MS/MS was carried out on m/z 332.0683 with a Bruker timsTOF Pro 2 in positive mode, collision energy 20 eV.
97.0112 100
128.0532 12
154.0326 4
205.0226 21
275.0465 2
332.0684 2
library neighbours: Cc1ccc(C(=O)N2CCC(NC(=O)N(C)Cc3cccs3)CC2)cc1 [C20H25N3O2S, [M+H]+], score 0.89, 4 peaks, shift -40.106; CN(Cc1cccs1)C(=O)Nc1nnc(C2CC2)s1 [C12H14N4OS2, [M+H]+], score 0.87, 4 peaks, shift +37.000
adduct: [M+H]+
candidate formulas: C21H8F3N (+0.4 ppm), C13H12F3N3O2S (+2.4 ppm), C10H20Cl2N3O3P (-2.7 ppm), C13H7F2N7O2 (-5.8 ppm), C12H14FN3O5S (-8.4 ppm); 86 CHNOPSFCl formulas within 10 ppm
formula: C13H12F3N3O2S
groups: urea, pyridine, thiophene, trifluoromethyl
smiles: FC(F)(F)c1c[nH]c(=O)c(NC(=O)N(C)Cc2ccsc2)c1
